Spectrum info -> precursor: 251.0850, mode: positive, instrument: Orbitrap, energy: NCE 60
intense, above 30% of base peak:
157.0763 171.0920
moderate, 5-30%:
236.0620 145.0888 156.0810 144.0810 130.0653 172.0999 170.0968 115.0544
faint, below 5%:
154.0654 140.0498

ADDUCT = [M+H]+
FORMULA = C12H14N2O2S
FRAGMENTS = 236.0620 C11H12N2O2S+; 170.0968 C12H12N+; 156.0810 C11H10N+; 154.0654 C11H8N+
CLASS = Naphthalenes / Naphthalene sulfonic acids and derivatives
GROUPS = aniline nitrogen; sulfonamide; benzene ring
NAME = Dansylamide
SMILES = CN(C)c1cccc2c(S(N)(=O)=O)cccc12
